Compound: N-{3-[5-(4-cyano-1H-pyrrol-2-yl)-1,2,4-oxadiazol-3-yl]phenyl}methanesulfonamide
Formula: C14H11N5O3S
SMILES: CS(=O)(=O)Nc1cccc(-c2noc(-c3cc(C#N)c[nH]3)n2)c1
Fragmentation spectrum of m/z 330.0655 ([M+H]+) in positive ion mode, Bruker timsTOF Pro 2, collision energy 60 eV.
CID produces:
> 30 %:
91.030 [C5H3N2+]; 105.045; 119.025 [C6H3N2O+]
5–30 %:
91.042 [C6H5N+]; 133.064
≤ 5 %:
78.034; 81.044; 132.056 [C7H6N3+]
Collision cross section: 183.7
